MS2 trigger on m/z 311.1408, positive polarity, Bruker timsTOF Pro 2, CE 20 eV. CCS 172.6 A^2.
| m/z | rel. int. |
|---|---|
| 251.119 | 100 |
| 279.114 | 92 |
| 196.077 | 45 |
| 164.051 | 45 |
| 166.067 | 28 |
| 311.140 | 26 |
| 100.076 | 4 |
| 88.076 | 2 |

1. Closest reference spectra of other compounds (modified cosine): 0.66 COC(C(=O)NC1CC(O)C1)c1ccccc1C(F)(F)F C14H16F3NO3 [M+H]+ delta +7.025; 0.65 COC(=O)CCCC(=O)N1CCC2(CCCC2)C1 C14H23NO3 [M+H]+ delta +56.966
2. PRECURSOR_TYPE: [M+H]+
3. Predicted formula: C15H19FN2O4
4. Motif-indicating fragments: 100.076 = methylene-morpholinium
5. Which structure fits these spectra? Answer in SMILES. COC(=O)c1cc(F)c(C)c(NCC(=O)N2CCOCC2)c1
